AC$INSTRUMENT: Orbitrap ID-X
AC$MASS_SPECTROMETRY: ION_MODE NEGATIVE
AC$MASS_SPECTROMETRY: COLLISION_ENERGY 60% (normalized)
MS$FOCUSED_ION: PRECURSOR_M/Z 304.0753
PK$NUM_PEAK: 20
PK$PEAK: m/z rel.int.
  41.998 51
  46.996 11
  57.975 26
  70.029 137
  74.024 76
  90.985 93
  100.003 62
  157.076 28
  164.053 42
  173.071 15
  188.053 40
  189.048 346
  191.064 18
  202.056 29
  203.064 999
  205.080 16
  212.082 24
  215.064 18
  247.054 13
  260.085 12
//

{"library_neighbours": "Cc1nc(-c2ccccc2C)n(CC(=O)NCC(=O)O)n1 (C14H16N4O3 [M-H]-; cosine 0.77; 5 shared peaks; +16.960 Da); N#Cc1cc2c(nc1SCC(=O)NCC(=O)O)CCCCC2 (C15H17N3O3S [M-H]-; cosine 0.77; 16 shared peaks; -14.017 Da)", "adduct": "[M-H]-", "candidate_formulas": "C15H8FN7 (+0.2 ppm), C12H17FNO5P (-0.9 ppm), C14H15N3O3S (-2.7 ppm), C12H9F2N7O (-3.6 ppm), C14H12FN3O4 (+4.6 ppm); 25 CHNOPSFCl formulas within 5 ppm", "formula": "C14H15N3O3S", "fragments": "203.064 C11H11N2S-, 189.048 C10H9N2S-, 188.053 C11H10NS-, 100.003 C3H2NO3-, 74.024 C2H4NO2-, 70.029 C3H4NO-, 41.998 CNO-", "diagnostic_ions": "74.024 = glycinate, 41.998 = cyanate", "smiles": "Nc1c(C(=O)NCC(=O)O)sc2nc3c(cc12)CCCC3"}
